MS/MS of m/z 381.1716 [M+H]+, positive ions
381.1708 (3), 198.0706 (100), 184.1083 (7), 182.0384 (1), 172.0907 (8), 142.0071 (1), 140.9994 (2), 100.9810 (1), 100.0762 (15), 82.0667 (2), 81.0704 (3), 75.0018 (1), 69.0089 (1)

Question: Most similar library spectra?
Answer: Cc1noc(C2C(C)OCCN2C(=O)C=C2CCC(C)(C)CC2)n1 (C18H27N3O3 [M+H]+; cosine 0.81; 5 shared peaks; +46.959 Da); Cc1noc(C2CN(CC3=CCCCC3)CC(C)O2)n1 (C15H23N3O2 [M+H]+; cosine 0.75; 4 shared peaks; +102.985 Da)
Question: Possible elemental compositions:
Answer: C15H26ClF5N2O (-2.8 ppm), C16H30ClN2O4P (+3.0 ppm), C23H25ClN2O (-3.2 ppm), C16H24N6O3S (+3.3 ppm), C21H24N4OS (-7.3 ppm); 92 CHNOPSFCl formulas within 10 ppm
Question: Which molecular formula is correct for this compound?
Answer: C16H24N6O3S
Question: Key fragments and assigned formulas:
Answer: 198.0706 C8H12N3OS+; 184.1083 C8H14N3O2+; 172.0907 C7H14N3S+; 100.0762 C5H10NO+
Question: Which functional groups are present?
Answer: urea
Question: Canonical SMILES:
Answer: Cc1noc(C2(NC(=O)Nc3nnc(CCC(C)C)s3)CCOCC2)n1
Question: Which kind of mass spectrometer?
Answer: Bruker timsTOF Pro 2
Question: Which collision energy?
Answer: stepped 20/40/60 eV
Question: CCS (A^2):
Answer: 197.6
